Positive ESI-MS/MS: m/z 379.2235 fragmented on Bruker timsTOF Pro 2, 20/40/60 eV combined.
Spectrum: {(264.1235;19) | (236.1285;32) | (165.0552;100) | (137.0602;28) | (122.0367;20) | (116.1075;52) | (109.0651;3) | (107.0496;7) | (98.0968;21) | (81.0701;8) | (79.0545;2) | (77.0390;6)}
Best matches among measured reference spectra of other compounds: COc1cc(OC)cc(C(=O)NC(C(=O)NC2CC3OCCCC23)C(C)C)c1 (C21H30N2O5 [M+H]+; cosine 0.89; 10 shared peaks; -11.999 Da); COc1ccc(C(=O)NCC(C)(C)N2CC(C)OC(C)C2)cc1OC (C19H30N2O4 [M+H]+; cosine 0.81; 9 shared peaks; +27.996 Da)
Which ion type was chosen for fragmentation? [M+H]+
Neutral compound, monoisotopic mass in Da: 378.2155
Formulas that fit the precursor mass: C19H36FO2PS (+1.2 ppm), C16H26F4N6 (+1.9 ppm), C20H30N2O5 (+2.0 ppm), C15H30F4N2O4 (+5.4 ppm); 47 CHNOPSFCl formulas within 10 ppm
Which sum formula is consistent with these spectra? C20H30N2O5
Which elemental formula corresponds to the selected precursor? C20H31N2O5+
Which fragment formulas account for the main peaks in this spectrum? 264.1235 C14H18NO4+, 236.1285 C13H18NO3+, 165.0552 C9H9O3+, 137.0602 C8H9O2+, 122.0367 C7H6O2+, 116.1075 C6H14NO+, 98.0968 C6H12N+, 81.0701 C6H9+
Rings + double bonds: 7
Q: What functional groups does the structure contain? amide, alcohol, methoxy, benzene ring
Which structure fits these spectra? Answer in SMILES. COc1cc(OC)cc(C(=O)NC(C(=O)NC2CCCCC2O)C(C)C)c1
Assigned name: 2-[(3,5-dimethoxyphenyl)formamido]-N-(2-hydroxycyclohexyl)-3-methylbutanamide
